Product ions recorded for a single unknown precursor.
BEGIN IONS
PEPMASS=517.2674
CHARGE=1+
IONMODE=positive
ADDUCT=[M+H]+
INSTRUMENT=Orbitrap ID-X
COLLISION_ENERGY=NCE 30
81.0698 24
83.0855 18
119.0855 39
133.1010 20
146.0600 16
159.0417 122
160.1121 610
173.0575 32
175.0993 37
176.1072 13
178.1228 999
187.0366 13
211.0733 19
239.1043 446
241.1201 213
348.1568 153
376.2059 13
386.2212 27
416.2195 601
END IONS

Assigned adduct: [M+H]+. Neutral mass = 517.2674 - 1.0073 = 516.2601 Da.
Taking C29H35F3N2O3 from the 117 candidates at 5 ppm (+0.3 ppm error, RDBE 12).
Key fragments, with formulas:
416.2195 C25H29F3NO+, loss of C4H7NO2
348.1568 C20H21F3NO+, loss of C9H15NO2
241.1201 C14H16F3+, loss of C15H20N2O3
239.1043 C14H14F3+, loss of C15H22N2O3
178.1228 C11H16NO+, loss of C18H20F3NO2
175.0993 C11H13NO+, loss of C18H23F3NO2
160.1121 C11H14N+, loss of C18H22F3NO3
159.0417 C8H6F3+, loss of C21H30N2O3
119.0855 C9H11+, loss of C20H25F3N2O3
Rough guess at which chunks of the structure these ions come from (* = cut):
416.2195 *Cc1ccc(C(C)=NOCc2ccc(C3CCCCC3)c(C(F)(F)F)c2)cc1CC
241.1201 *Cc1ccc(C2CCCCC2)c(C(F)(F)F)c1
239.1043 *Cc1ccc(C2CCCCC2)c(C(F)(F)F)c1
160.1121 *Cc1ccc(C(C)=N*)cc1CC
The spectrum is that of Siponimod, C29H35F3N2O3, SMILES CCc1cc(C(C)=NOCc2ccc(C3CCCCC3)c(C(F)(F)F)c2)ccc1CN1CC(C(=O)O)C1.
What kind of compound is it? Benzene and substituted derivatives / Trifluoromethylbenzenes
